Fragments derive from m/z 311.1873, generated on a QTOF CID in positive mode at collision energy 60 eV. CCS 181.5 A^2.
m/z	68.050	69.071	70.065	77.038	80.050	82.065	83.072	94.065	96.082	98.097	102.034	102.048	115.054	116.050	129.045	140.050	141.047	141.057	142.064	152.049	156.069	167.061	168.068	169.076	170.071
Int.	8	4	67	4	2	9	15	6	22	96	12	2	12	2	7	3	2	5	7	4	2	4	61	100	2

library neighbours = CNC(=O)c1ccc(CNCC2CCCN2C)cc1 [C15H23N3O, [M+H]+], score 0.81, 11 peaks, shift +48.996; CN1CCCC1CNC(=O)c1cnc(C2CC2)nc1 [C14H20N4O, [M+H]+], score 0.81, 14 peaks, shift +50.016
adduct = [M+H]+
candidate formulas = C18H22N4O (+2.1 ppm), C16H27N2O2P (-3.2 ppm), C18H30S2 (+3.6 ppm); 24 CHNOPSFCl formulas within 10 ppm
formula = C18H22N4O
fragments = 169.076 C11H9N2+, 168.068 C11H8N2+, 98.097 C6H12N+, 96.082 C6H10N+, 83.072 C5H9N+, 82.065 C5H8N+, 70.065 C4H8N+, 68.050 C4H6N+
rdbe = 10
groups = amide, tertiary amine, benzene ring, piperidine
smiles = CN1CCC(NC(=O)c2nc3ccccc3nc2C2CC2)CC1
name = 3-cyclopropyl-N-(1-methylpiperidin-4-yl)quinoxaline-2-carboxamide
